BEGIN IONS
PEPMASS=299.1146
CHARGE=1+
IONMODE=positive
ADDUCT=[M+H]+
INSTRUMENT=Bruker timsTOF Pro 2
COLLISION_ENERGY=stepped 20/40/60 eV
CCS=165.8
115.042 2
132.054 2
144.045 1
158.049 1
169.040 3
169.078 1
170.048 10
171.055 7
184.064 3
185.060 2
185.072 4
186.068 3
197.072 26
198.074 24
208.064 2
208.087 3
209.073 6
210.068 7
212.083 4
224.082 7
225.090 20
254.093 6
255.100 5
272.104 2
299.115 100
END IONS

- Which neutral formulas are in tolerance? C12H15FN4O4 (-1.4 ppm), C15H14N4O3 (+2.5 ppm), C9H15N8O2P (+5.9 ppm), C10H12F2N8O (-9.7 ppm), C13H24Cl2O3 (-9.8 ppm); 38 CHNOPSFCl formulas within 10 ppm
- Which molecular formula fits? C15H14N4O3
- What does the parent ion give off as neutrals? CH3NO (formamide (or NH3 + CO)) to 254.093
- SMILES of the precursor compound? NC(=O)C1COCCN1c1ncnc2c1oc1ccccc12
